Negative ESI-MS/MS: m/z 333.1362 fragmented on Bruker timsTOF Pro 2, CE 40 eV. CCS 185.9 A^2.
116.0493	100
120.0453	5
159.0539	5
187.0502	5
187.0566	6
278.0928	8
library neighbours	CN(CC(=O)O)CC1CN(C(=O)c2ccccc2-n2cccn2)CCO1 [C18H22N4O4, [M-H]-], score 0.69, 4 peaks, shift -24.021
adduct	[M-H]-
neutral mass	334.1430
candidate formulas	C19H18N4O2 (+1.5 ppm), C16H22ClF3N2 (+3.3 ppm), C17H23N2O3P (-3.4 ppm), C18H22O6 (+5.5 ppm), C13H22F4O5 (+9.4 ppm); 56 CHNOPSFCl formulas within 10 ppm
formula	C19H18N4O2
fragments	120.0453 C7H6NO-, 116.0493 C8H6N-
name	N1-{1-[2-(1H-pyrazol-1-yl)phenyl]ethyl}benzene-1,4-dicarboxamide
smiles	CC(NC(=O)c1ccc(C(N)=O)cc1)c1ccccc1-n1cccn1
